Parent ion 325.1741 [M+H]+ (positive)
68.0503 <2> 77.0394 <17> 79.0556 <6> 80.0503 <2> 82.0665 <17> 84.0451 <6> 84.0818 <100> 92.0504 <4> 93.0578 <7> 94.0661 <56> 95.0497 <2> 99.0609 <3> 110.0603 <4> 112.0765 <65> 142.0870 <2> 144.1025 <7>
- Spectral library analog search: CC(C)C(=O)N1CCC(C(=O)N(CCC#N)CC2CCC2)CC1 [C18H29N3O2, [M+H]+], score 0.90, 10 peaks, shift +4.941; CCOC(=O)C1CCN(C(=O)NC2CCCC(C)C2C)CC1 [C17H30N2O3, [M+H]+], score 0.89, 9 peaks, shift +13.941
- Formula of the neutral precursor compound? C14H23F3N2O3
- Can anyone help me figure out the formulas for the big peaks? 112.0765 C6H10NO+; 84.0818 C5H10N+; 82.0665 C5H8N+
- Anything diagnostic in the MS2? 84.0818 = tetrahydropyridinium (piperidine type)
- In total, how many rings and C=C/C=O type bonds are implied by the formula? 3
- Which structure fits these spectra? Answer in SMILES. CCC(C)C(NC(=O)N1CCC(C(=O)OC)CC1)C(F)(F)F
- Which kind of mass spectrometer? Bruker timsTOF Pro 2
- Collision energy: 60 eV
- CCS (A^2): 168.9
